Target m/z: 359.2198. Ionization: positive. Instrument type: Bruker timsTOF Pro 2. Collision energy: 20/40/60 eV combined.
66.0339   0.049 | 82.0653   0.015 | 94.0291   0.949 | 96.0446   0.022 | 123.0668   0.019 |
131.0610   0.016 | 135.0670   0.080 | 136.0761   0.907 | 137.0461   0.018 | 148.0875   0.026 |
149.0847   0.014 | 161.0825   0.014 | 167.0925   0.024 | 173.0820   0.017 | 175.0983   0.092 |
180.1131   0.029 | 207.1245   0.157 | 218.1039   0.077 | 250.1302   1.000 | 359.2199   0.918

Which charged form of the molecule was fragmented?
[M+H]+
Elemental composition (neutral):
C18H26N6O2
Which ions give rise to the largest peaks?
250.1302 C11H16N5O2+, 207.1245 C10H15N4O+, 175.0983 C9H11N4+, 136.0761 C8H10NO+, 94.0291 C5H4NO+
Annotation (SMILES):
CC(C)n1cccc1C(=O)NCC1CC(OC)CN1c1cc(N)ncn1
